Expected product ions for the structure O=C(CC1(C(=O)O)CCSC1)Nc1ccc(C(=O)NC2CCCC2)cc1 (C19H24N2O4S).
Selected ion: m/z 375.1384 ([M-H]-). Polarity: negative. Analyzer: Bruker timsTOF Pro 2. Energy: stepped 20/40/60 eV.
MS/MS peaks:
203.1198 100 C12H15N2O-
375.1392 91 C19H23N2O4S-
297.1625 66 C18H21N2O2-
92.0507 37 C6H6N-
171.0127 26 C7H7O3S-
331.1500 17 C18H23N2O2S-
229.0990 13 C13H13N2O2-
118.0302 5 C7H4NO-
127.0228 5 C6H7OS-
357.1292 4 C19H21N2O3S-
285.1622 3 C17H21N2O2-
81.0346 3 C5H5O-
